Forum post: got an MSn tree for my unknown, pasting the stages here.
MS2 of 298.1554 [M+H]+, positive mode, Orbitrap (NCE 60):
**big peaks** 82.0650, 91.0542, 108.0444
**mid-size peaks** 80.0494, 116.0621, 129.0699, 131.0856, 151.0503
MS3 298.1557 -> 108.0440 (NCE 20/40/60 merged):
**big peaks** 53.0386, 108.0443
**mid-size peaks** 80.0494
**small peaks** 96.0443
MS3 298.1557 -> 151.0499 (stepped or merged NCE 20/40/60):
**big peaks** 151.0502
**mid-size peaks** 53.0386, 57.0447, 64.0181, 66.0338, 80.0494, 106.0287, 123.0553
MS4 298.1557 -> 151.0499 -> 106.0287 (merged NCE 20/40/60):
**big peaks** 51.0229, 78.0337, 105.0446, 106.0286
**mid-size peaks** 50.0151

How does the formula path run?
C17H20N3O2+ -(C11H14N2O)-> C6H6NO+
C17H20N3O2+ -(C10H13N)-> C7H7N2O2+ -(CH3NO)-> C6H4NO+
Neutral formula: C17H19N3O2. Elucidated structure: Cn1cc(C(N)=O)cc1C(=O)NCC1CC1c1ccccc1.
